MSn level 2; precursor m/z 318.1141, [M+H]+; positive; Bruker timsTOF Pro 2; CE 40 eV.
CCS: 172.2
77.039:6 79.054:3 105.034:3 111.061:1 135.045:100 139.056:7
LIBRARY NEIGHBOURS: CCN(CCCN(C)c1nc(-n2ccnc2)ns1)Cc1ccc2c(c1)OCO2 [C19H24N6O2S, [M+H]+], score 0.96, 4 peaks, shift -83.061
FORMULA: C17H16FNO4
FRAGMENTS: 139.056 C8H8FO+, 135.045 C8H7O2+, 105.034 C7H5O+, 77.039 C6H5+
DIAGNOSTIC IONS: 135.045 = methylenedioxybenzyl or methoxybenzoyl; 77.039 = phenyl
SMILES: CC(Oc1ccccc1F)C(=O)NCc1ccc2c(c1)OCO2
